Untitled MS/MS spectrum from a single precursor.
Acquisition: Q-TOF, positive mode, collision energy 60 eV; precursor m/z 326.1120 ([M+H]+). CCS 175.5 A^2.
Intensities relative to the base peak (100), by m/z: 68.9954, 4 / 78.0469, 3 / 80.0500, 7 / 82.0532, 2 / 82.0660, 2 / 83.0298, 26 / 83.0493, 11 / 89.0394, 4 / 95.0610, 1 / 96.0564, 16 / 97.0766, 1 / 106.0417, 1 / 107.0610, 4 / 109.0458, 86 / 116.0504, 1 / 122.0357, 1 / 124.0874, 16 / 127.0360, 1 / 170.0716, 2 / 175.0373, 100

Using [M+H]+, the arithmetic 326.1120 - 1.0073 gives 325.1047 Da for M.
Formula: C15H14F3N3O2, +2.8 ppm, RDBE 9 (one of 59 candidates at 10 ppm).
Observed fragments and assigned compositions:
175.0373 C8H6F3O+, loss of C7H9N3O
124.0874 C6H10N3+, loss of C9H5F3O2
68.9954 CF3+, loss of C14H15N3O2
Bond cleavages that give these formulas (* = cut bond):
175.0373 *Cc1cccc(OC(F)(F)F)c1
124.0874 *Nc1cc(C2CC2)n[nH]1
68.9954 *C(F)(F)F
Which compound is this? N-(3-cyclopropyl-1H-pyrazol-5-yl)-2-[3-(trifluoromethoxy)phenyl]acetamide, C15H14F3N3O2, SMILES c1ccc(OC(F)(F)F)cc1CC(=O)Nc1cc(C2CC2)n[nH]1.
